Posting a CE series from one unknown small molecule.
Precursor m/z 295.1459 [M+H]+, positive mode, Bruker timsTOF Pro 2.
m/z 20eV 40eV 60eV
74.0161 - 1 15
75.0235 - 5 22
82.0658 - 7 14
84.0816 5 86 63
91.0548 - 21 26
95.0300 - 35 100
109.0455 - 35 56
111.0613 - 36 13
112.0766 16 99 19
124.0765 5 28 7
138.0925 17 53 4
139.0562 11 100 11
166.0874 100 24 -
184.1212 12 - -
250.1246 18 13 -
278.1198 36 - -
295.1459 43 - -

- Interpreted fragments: 278.1198 C15H17FNO3+, 250.1246 C14H17FNO2+, 184.1212 C9H16N2O2+, 139.0562 C8H8FO+, 112.0766 C6H10NO+, 111.0613 C7H8F+, 109.0455 C7H6F+, 95.0300 C6H4F+
- What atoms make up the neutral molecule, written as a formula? C15H19FN2O3
- Structure, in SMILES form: CC(Oc1ccc(F)cc1)C(=O)N1CCCC(C(N)=O)C1
